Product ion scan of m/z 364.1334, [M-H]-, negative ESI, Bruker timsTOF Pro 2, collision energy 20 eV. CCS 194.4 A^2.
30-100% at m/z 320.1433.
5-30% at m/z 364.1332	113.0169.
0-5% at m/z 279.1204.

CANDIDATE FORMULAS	C17H23N3O4S (-0.7 ppm), C12H23F4N3O3S (+2.9 ppm), C17H21ClFN5O (-3.3 ppm), C19H25Cl2N3 (-5.1 ppm), C17H20FN3O5 (+5.4 ppm); 80 CHNOPSFCl formulas within 10 ppm
FORMULA	C17H23N3O4S
NEUTRAL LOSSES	CO2 (carbon dioxide) to 320.1433
SMILES	O=C(O)c1csc(CNC(=O)C2CC(=O)N(C3CCCCCC3)C2)n1
NAME	2-{[(1-cycloheptyl-5-oxopyrrolidin-3-yl)formamido]methyl}-1,3-thiazole-4-carboxylic acid
